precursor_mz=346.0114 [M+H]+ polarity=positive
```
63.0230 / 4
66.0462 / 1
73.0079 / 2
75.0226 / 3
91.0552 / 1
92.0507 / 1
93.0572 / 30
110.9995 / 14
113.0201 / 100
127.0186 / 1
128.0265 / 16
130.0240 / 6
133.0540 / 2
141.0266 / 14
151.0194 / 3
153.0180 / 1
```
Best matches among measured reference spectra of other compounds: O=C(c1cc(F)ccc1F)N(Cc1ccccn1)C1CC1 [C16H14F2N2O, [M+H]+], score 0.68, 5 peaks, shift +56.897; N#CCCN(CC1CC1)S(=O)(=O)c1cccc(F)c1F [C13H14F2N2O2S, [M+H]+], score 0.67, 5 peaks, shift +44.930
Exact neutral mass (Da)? 345.0038
Formulas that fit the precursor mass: C14H10ClF2NO3S (+0.9 ppm), C12H5Cl2N9 (-1.1 ppm), C10H3N9O4S (+3.6 ppm), C10H3F4N7OS (-4.3 ppm), C7H12F4NO6PS (-5.2 ppm); 118 CHNOPSFCl formulas within 10 ppm
Formula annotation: C14H10ClF2NO3S
What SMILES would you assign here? S(=O)(=O)(CC(=O)Nc1cccc(Cl)c1)c1ccc(F)c(F)c1
Which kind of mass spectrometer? Bruker timsTOF Pro 2
CE: 60 eV
Collision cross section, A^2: 171.1
